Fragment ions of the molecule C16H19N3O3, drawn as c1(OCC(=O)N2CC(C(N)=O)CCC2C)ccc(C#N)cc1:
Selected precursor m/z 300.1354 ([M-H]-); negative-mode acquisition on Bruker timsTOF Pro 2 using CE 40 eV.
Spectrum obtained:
m/z|Relative intensity|Annotation
90.0353|10|C6H4N-
102.0358|100|C7H4N-
130.0299|26|C8H4NO-
130.0393|10|
130.0672|2|C9H8N-
131.0368|50|C8H5NO-
132.0452|38|C8H6NO-
141.1019|21|C7H13N2O-
167.0832|12|C8H11N2O2-
Collision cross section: 171.0
